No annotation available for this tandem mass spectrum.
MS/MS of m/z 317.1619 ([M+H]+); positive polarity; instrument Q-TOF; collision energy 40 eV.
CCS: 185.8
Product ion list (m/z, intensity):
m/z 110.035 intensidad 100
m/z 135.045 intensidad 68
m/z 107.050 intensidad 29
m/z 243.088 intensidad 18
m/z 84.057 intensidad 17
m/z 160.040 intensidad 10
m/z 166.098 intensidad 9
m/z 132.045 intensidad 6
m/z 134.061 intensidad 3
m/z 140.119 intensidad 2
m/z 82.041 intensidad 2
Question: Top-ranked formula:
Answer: C16H20N4O3
Question: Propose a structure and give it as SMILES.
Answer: CC(C)Cn1cc(NC(=O)NCc2ccc(C(=O)O)cc2)cn1
